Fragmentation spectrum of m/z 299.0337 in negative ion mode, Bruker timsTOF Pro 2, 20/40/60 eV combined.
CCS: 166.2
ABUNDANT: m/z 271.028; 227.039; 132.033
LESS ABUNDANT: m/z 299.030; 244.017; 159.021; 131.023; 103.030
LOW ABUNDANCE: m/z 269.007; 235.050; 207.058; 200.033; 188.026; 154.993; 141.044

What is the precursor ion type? [M-H]-
Molecule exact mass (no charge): 300.0414
Formulas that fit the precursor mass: C14H8F4O3 (+0.1 ppm), C14H9ClN4O2 (-1.4 ppm), C16H9FO5 (-8.1 ppm); 70 CHNOPSFCl formulas within 10 ppm
Predicted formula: C14H9ClN4O2
Deduced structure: O=C(Oc1ccc(-n2cnnn2)cc1)c1cccc(Cl)c1
